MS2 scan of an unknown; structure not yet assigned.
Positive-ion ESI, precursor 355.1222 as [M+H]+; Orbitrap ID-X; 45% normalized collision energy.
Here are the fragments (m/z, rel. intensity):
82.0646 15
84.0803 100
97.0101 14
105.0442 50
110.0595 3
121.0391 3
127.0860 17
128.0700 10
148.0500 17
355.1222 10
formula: C18H18N4O2S
name: 1-{2-[3-(PYRIDIN-4-YL)-1,2,4-OXADIAZOL-5-YL]PIPERIDIN-1-YL}-2-(THIOPHEN-3-YL)ETHAN-1-ONE
smiles: O=C(Cc1ccsc1)N1CCCCC1c1nc(-c2ccncc2)no1
